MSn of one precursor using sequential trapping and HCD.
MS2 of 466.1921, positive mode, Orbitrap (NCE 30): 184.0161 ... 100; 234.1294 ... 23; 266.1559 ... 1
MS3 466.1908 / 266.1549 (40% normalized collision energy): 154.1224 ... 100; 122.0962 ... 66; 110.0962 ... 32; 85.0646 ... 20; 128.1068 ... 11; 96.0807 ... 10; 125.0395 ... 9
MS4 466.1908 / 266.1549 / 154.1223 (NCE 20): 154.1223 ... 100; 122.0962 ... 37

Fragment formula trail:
C23H30ClFN3O4+, minus C8H9ClN2O2 gives C15H21FNO2+, minus C6H5FO gives C9H16NO+
The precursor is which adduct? [M+H]+. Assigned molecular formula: C23H29ClFN3O4. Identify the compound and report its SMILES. COc1cc(N)c(Cl)cc1C(=O)NC1CCN(CCCOc2ccc(F)cc2)CC1OC. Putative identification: cisapride.
